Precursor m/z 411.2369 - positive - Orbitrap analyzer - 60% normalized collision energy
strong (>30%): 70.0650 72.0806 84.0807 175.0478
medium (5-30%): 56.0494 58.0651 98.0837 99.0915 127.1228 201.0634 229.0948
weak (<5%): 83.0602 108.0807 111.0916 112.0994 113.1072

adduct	[M+H]+
formula	C21H29F3N4O
smiles	CCN1CCN(CC#CCOC2CCN(c3cc(C(F)(F)F)ccn3)CC2)CC1
